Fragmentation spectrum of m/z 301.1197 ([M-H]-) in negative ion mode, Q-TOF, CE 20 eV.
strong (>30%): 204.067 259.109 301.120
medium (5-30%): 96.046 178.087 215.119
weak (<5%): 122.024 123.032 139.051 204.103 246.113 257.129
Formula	C16H18N2O4
Fragments	259.109 C14H15N2O3-; 204.067 C11H10NO3-; 178.087 C10H12NO2-
Smiles	Cc1cc(CC(=O)Nc2ccc(CC(C)C(=O)O)cc2)no1
